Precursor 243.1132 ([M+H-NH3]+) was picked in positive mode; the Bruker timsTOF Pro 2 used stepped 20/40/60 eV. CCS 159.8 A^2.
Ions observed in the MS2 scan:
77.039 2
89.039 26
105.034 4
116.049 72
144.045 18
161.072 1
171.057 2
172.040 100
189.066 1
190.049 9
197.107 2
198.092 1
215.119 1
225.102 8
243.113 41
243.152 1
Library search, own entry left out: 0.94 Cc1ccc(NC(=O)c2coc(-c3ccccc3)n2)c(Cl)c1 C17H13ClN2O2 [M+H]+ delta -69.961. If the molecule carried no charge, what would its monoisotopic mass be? 259.1321. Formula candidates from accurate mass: C14H17N3O2 (+1.5 ppm), C12H22NO3P (-4.9 ppm), C8H19F2N3O4 (-7.3 ppm), C7H14FN9O (+7.5 ppm); 12 CHNOPSFCl formulas within 10 ppm. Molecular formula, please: C14H17N3O2. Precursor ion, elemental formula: C14H15N2O2+. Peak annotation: 225.102 C14H13N2O+, 172.040 C10H6NO2+, 144.045 C9H6NO+, 116.049 C8H6N+. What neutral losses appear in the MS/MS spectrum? H2O (water) to 225.102. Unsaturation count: 8. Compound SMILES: CC(C)(N)CNC(=O)c1coc(-c2ccccc2)n1.
